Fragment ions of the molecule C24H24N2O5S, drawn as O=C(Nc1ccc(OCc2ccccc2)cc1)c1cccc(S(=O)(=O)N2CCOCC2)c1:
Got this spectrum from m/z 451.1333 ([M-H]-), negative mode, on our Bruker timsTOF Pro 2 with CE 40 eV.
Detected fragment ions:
over 30% at m/z 360.0790.
5 to 30% at m/z 210.0559, 134.0250.
up to 5% at m/z 274.0189, 184.0402, 359.0719.
